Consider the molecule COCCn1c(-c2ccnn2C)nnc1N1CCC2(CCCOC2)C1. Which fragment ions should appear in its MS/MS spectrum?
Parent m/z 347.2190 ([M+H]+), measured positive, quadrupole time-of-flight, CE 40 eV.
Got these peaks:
165.090|2% 177.089|48%[C7H9N6+] 191.105|7%[C8H11N6+] 203.105|21%[C9H11N6+] 217.121|3%[C10H13N6+] 229.121|4%[C11H13N6+] 235.131|9%[C10H15N6O+] 243.136|4%[C12H15N6+] 271.167|4%[C14H19N6+] 289.178|100%[C14H21N6O+] 303.194|5%[C15H23N6O+] 315.194|16%[C16H23N6O+] 347.220|71%[C17H27N6O2+]
